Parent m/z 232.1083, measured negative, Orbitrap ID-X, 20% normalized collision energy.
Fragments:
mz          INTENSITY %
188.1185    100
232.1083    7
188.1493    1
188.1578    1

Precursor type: [M-H]-
Neutral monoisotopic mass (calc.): 233.1164
Which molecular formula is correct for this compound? C12H15N3O2
Write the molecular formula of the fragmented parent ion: C12H14N3O2-
Product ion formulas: 188.1185 C11H14N3-
Neutral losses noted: CO2 (carbon dioxide) to 188.1185
Structure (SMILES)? CCC(C)n1ncc2c(C(=O)O)cc(C)nc21
